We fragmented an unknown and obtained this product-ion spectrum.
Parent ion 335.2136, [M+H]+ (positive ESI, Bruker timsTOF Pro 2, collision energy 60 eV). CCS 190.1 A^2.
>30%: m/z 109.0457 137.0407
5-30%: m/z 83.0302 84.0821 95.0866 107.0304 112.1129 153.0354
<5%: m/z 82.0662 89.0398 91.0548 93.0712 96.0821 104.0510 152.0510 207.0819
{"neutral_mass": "334.2057", "precursor_ion": "C19H28FN2O2+", "fragments": "137.0407 C8H6FO+; 112.1129 C7H14N+; 109.0457 C7H6F+", "diagnostic_ions": "109.0457 = fluorobenzyl, 84.0821 = tetrahydropyridinium (piperidine type)", "formula": "C19H27FN2O2", "rdbe": "7", "groups": "amide, primary amine, benzene ring, piperidine, aryl fluoride", "smiles": "CC(N)C1CCCCN1C(=O)c1ccc(F)c(COCC2CC2)c1"}
